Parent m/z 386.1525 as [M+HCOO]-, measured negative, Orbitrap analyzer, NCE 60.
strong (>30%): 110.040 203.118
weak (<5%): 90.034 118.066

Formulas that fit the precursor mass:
C19H20FN3O2 (+1.0 ppm), C14H23F4N3S (-1.7 ppm), C16H21F2N3O3 (-2.3 ppm), C17H25FNO3P (-3.8 ppm); 24 CHNOPSFCl formulas within 5 ppm
Molecular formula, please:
C19H20FN3O2
Ring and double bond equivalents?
11
List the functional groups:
amide; urea; benzene ring; aryl fluoride
Can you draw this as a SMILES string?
CCC(=O)N1CCc2ccc(NC(=O)Nc3ccccc3F)cc2C1
